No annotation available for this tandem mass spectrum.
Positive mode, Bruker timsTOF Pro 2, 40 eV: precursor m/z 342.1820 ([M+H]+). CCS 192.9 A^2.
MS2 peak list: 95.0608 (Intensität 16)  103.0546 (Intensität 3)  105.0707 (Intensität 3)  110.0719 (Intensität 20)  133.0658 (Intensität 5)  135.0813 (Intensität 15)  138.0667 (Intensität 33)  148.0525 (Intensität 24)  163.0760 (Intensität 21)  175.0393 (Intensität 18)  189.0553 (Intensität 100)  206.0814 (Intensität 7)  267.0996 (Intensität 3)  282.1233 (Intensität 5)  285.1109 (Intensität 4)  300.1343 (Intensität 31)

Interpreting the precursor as [M+H]+ gives M = 342.1820 - 1.0073, i.e. 341.1747 Da.
Neutral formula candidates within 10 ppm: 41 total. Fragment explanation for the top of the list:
C12H23N9OS +0.3 ppm, 87%
C19H23N3O3 +2.3 ppm, 100%
C14H24ClN7O +4.8 ppm, 99%
C13H24N7O2P +5.3 ppm, 98%
C12H20FN9O2 +6.8 ppm, 100%
Candidate C19H23N3O3 preferred (+2.3 ppm, RDBE 10); candidates such as C12H20FN9O2 achieve the same coverage only with more heteroatom kinds.
Assign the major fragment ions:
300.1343 C16H18N3O3+, loss of propene (C3H6)
189.0553 C11H9O3+, loss of C8H15N3
163.0760 C10H11O2+, loss of C9H13N3O
138.0667 C6H8N3O+, loss of C13H16O2
110.0719 C5H8N3+, loss of C14H16O3
Give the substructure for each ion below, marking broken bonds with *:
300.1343 *n1nc(C)c(NC(=O)c2oc3c(OC)cccc3c2C)c1C
189.0553 *C(=O)c1oc2c(OC)cccc2c1C
163.0760 *c1oc2c(OC)cccc2c1C
138.0667 *C(=O)Nc1c(C)nn(*)c1C
All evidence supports C19H23N3O3 with the connectivity COc1cccc2c(C)c(C(=O)Nc3c(C)nn(C(C)C)c3C)oc12.
